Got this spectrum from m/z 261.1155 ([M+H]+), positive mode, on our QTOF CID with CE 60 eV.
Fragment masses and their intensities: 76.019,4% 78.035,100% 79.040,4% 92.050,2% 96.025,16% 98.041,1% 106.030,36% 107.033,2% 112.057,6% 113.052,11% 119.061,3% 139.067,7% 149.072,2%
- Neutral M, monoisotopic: 260.1073
- Fragment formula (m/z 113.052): C5H6FN2+
- Chemical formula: C13H13FN4O
- What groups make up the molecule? amide, aniline nitrogen, pyridine, aryl fluoride
- Give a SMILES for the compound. O=C(NCCNc1ncccc1F)c1cccnc1
